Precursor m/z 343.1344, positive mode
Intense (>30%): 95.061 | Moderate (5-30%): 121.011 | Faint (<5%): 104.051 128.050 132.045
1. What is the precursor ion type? [M+H]+
2. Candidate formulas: C16H18N6OS (+2.5 ppm), C9H20F5N4O2P (+8.0 ppm), C17H23FO4S (-8.7 ppm); 72 CHNOPSFCl formulas within 10 ppm
3. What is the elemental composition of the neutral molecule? C16H18N6OS
4. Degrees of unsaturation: 11
5. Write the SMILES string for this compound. c1cnc(CN(C)Cc2nnc(C(=O)Nc3ccccc3)s2)n1C
6. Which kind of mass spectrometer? Bruker timsTOF Pro 2
7. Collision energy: 60 eV
8. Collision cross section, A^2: 186.1
